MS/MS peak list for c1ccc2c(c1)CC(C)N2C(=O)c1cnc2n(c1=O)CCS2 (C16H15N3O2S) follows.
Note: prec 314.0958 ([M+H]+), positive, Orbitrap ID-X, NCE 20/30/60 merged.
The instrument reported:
1) 199.017 1.00
2) 181.007 0.44 = C7H5N2O2S+
3) 113.017 0.20 = C4H5N2S+
4) 314.096 0.18 = C16H16N3O2S+
5) 103.032 0.12
6) 86.006 0.10
7) 131.027 0.04
8) 104.016 0.02
